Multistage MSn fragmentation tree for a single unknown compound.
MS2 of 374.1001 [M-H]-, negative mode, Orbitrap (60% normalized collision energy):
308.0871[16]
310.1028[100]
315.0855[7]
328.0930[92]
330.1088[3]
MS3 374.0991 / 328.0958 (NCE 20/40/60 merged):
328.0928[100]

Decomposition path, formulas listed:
C23H14F2NO2-, minus CH2O2 gives C22H12F2N-
Q: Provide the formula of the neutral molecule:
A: C23H15F2NO2
Q: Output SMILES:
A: Cc1c(-c2ccc(-c3ccccc3F)cc2)nc2ccc(F)cc2c1C(=O)O
Q: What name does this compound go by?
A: Brequinar
